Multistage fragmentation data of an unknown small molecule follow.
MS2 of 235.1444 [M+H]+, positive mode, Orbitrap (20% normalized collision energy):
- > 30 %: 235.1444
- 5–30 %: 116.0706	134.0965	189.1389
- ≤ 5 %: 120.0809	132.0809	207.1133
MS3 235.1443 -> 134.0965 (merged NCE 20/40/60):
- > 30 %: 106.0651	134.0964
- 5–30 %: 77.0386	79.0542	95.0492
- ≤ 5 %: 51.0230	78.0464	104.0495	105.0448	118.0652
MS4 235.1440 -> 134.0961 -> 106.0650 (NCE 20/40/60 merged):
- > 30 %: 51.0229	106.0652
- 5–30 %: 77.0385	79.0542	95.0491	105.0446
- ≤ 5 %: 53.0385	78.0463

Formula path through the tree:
C13H19N2O2+ -(C4H7NO2)-> C9H12N+ -(C2H4)-> C7H8N+
Question: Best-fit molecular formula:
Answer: C13H18N2O2
Question: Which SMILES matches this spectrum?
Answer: O=C(O)CN1CCCN(c2ccccc2)CC1
